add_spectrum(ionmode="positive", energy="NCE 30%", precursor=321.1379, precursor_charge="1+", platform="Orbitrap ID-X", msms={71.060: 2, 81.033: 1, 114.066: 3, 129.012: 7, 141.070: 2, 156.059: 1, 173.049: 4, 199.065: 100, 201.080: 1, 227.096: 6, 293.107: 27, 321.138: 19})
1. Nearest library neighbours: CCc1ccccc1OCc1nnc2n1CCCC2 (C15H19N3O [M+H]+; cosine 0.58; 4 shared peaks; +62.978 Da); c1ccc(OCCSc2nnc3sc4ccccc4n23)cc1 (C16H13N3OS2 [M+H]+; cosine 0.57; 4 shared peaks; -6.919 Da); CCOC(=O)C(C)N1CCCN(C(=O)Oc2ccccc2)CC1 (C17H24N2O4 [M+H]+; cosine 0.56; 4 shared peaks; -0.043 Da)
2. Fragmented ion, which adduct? [M+H]+
3. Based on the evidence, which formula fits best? C15H20N4O2S
4. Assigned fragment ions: 293.107 C13H17N4O2S+; 227.096 C9H15N4OS+; 199.065 C7H11N4OS+; 173.049 C5H9N4OS+
5. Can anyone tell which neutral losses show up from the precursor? C2H4 (ethylene) to 293.107
6. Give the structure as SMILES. CCOc1nc(SCCOc2ccccc2)nc(N(C)C)n1
7. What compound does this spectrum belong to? 4-ethoxy-N,N-dimethyl-6-[(2-phenoxyethyl)sulfanyl]-1,3,5-triazin-2-amine
